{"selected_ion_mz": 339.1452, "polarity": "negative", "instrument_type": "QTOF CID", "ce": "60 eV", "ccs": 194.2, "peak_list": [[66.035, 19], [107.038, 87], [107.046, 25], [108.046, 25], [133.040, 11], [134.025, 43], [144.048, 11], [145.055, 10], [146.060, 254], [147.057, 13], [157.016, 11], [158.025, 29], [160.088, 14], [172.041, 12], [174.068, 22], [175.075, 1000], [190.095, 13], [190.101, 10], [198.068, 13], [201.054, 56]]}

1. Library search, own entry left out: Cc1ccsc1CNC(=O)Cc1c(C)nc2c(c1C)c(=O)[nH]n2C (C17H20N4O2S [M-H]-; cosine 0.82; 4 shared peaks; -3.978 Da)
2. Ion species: [M-H]-
3. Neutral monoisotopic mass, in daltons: 340.1535
4. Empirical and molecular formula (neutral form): C18H20N4O3
5. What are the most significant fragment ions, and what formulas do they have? 146.060 C9H8NO-, 134.025 C7H4NO2-
6. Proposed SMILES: COc1ccccc1NC(=O)Cc1c(C)nc2c(c1C)c(=O)[nH]n2C
